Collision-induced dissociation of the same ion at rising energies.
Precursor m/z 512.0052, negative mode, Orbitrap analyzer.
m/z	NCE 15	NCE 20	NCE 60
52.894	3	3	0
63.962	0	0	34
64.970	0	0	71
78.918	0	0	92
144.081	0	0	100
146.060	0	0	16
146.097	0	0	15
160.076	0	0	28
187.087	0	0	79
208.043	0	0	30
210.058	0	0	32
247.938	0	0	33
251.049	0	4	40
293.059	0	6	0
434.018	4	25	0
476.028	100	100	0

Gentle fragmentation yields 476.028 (C20H19BrN3O4S-) as the main ion, while stronger fragmentation makes 144.081 (C10H10N-) the main ion.
Ionized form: [M+Cl]-
For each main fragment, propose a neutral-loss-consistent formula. 476.028 C20H19BrN3O4S-, 434.018 C18H17BrN3O3S-, 247.938 C7H7BrNO2S-, 210.058 C10H12NO2S-, 208.043 C10H10NO2S-, 187.087 C11H11N2O-, 146.097 C10H12N-, 144.081 C10H10N-
Deduce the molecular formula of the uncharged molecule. C20H20BrN3O4S
Annotated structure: CC(=O)Nc1onc(C)c1-c1ccc(C)c(S(=O)(=O)NCc2ccc(Br)cc2)c1
Name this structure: N-[4-(3-{[(4-BROMOPHENYL)METHYL]SULFAMOYL}-4-METHYLPHENYL)-3-METHYL-1,2-OXAZOL-5-YL]ACETAMIDE
